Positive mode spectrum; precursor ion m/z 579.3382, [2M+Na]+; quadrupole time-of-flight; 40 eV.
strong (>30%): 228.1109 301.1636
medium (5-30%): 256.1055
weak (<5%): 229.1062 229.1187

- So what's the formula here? C14H22N4O2
- Key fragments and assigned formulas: 301.1636 C14H22N4NaO2+; 256.1055 C12H15N3NaO2+; 228.1109 C11H15N3NaO+
- Write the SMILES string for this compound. CN(C)C(=O)C(C)(C)NC(=O)c1cc(N(C)C)ccn1
